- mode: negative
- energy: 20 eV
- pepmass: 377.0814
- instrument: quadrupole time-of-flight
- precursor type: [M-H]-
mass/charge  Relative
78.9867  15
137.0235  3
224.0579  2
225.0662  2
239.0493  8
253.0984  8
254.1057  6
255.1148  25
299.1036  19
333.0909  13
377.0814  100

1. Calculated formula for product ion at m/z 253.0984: C15H13N2O2-
2. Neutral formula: C17H18N2O6S
3. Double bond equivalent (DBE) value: 10
4. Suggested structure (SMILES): Cc1oc(CNC(=O)c2ccc3c(c2)CCN3S(C)(=O)=O)cc1C(=O)O
